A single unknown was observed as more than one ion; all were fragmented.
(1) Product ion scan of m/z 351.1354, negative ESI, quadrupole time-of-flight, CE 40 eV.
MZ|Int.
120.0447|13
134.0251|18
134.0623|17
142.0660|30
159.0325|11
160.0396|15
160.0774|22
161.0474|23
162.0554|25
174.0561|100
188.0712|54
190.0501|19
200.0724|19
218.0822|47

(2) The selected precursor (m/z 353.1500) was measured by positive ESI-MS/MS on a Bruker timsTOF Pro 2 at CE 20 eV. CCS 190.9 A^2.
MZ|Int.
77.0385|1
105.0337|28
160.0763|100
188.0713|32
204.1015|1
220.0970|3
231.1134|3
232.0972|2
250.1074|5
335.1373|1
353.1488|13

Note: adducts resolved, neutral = 352.1427 from 351.1354 as [M-H]-; 352.1427 from 353.1500 as [M+H]+.
1. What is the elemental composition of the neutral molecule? C20H20N2O4
2. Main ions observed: from the [M+H]+ precursor, 231.1134 C13H15N2O2+, 188.0713 C11H10NO2+, 160.0763 C10H10NO+, 105.0337 C7H5O+
3. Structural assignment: C1CC(C(=O)Nc2ccc3c(c2)OCCCO3)N1C(=O)c1ccccc1
